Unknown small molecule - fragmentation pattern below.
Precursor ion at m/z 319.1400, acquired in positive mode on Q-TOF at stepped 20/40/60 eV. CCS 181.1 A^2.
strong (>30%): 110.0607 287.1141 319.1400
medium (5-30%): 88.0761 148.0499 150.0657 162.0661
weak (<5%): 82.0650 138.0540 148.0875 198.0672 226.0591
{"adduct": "[M+H]+", "formula": "C15H18N4O4", "name": "1-(2-methoxyethyl)-5-oxo-N-(2-oxo-2,3-dihydro-1H-1,3-benzodiazol-5-yl)pyrrolidine-3-carboxamide", "smiles": "COCCN1CC(C(=O)Nc2ccc3[nH]c(=O)[nH]c3c2)CC1=O"}
